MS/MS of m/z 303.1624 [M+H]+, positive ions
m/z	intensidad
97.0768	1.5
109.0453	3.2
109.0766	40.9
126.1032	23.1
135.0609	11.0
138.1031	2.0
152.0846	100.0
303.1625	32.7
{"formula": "C16H19FN4O", "fragments": "135.0609 C9H8F+; 126.1032 C6H12N3+; 109.0766 C6H9N2+; 109.0453 C7H6F+", "diagnostic_ions": "109.0453 = fluorobenzyl", "smiles": "Cn1nccc1CCNC(=O)NC1CC1c1cccc(F)c1", "instrument": "Bruker timsTOF Pro 2", "collision_energy": "20 eV", "ccs": "171.2"}
